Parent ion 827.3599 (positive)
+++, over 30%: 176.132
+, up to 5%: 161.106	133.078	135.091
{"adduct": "[2M+H]+", "neutral_mass": "413.1773", "formula": "C22H27N3O3S", "smiles": "CC(=O)N1CCCc2cc(S(=O)(=O)N3c4ccccc4N(C)CCC3C)ccc21", "instrument": "Bruker timsTOF Pro 2", "collision_energy": "60 eV", "ccs": "286.2"}
